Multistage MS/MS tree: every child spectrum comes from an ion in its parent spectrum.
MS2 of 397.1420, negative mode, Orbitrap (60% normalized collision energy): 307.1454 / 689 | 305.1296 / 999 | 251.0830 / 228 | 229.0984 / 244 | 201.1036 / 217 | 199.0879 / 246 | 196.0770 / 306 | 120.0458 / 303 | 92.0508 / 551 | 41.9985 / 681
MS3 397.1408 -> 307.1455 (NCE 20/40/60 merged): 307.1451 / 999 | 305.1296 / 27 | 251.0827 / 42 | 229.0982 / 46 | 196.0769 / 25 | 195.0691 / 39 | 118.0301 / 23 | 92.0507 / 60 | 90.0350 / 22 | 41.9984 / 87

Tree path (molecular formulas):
C21H21N2O6- -(C2H2O4)-> C19H19N2O2-
adduct	[M+HCOO]-
formula	C20H20N2O4
smiles	O=C(O)c1cccc(C(=O)Nc2cccc(C(=O)N3CCCCC3)c2)c1
